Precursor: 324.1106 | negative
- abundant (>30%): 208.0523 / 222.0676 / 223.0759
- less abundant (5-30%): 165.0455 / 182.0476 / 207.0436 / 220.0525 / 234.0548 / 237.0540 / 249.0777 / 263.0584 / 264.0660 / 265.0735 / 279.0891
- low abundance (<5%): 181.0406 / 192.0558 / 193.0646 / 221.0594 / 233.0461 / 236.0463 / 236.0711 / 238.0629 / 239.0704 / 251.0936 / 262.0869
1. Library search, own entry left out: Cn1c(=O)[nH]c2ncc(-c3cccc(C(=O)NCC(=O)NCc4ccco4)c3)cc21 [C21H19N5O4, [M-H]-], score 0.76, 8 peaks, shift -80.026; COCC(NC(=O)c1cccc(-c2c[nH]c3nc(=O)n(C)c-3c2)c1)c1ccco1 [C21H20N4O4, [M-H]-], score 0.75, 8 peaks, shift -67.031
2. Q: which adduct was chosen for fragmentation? [M-H]-
3. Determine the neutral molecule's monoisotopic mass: 325.1175
4. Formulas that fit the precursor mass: C8H17ClFN9O2 (+0.3 ppm), C16H15N5O3 (+1.2 ppm), C10H16N9O2P (+4.4 ppm), C11H15F4N5O2 (+5.2 ppm), C8H20ClN9OS (-6.5 ppm); 44 CHNOPSFCl formulas within 10 ppm
5. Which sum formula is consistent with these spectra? C16H15N5O3
6. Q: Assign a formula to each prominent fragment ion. 279.0891 C15H11N4O2-; 265.0735 C14H9N4O2-; 249.0777 C14H9N4O-; 222.0676 C13H8N3O-; 208.0523 C12H6N3O-
7. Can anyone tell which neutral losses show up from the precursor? CH3NO (formamide (or NH3 + CO)) to 279.0891
8. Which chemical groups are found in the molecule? amide, benzene ring, pyridine, imidazole
9. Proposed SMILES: Cn1c(=O)[nH]c2ncc(-c3cccc(C(=O)NCC(N)=O)c3)cc21
10. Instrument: Bruker timsTOF Pro 2
11. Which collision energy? 60 eV
12. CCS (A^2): 186.8
